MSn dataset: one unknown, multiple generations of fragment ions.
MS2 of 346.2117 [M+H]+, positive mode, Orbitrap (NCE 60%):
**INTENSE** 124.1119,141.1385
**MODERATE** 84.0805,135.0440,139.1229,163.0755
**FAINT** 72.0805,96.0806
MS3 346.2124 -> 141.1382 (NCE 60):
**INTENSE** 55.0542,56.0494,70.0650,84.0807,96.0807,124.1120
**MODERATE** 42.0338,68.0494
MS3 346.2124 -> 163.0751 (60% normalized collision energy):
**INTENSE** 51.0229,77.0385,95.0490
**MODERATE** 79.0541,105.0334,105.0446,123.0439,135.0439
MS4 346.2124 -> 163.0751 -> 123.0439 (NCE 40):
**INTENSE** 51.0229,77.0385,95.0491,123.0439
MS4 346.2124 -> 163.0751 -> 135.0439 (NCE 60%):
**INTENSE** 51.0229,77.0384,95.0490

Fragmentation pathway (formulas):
C19H28N3O3+ -(C11H11NO3)-> C8H17N2+
C19H28N3O3+ -(C9H17N3O)-> C10H11O2+ -(C3H4)-> C7H7O2+
C19H28N3O3+ -(C9H17N3O)-> C10H11O2+ -(C2H4)-> C8H7O2+
What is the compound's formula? C19H27N3O3. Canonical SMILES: c1cc(CNC(=O)N2CC3CCCN3CC2C)cc2c1OCCCO2.
